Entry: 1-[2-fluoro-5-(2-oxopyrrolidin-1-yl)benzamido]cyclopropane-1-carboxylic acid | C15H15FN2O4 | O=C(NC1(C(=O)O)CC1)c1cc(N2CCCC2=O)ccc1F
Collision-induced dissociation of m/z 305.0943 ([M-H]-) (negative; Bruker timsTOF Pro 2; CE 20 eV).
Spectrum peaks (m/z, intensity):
158.060[3%]
178.067[70%]
185.071[3%]
201.063[3%]
201.067[5%]
232.065[14%]
241.098[19%]
261.108[5%]
285.086[16%]
305.094[100%]
CCS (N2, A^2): 177.4
